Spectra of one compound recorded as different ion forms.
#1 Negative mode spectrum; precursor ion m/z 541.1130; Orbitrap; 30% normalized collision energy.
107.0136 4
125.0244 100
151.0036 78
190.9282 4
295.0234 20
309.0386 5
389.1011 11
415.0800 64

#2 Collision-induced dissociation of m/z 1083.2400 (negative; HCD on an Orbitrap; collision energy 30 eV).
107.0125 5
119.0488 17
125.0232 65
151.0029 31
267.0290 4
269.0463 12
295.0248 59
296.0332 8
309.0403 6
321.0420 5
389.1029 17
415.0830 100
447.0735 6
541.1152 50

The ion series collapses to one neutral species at 542.1203 from 541.1130 as [M-H]-, 542.1236 from 1083.2400 as [2M-H]-.
formula: C30H22O10
fragments: from the [2M-H]- precursor, 541.1152 C30H21O10-; 415.0830 C24H15O7-; 389.1029 C23H17O6-; 295.0248 C16H7O6-; 151.0029 C7H3O4-
np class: Shikimates and Phenylpropanoids / Flavonoids
smiles: c1c(O)cc2c(c1O)C(=O)C(c1c(O)cc(O)c3c1OC(c1ccc(O)cc1)CC3=O)C(c1ccc(O)cc1)O2
